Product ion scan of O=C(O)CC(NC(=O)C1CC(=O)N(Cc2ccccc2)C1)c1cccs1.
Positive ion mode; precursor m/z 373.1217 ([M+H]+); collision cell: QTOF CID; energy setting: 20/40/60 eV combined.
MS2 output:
ion at 85.012, 18
ion at 91.055, 100
ion at 113.006, 78
ion at 120.081, 5
ion at 155.017, 36
ion at 219.114, 54
ion at 245.064, 5
ion at 373.122, 5
Ion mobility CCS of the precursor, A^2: 186.9
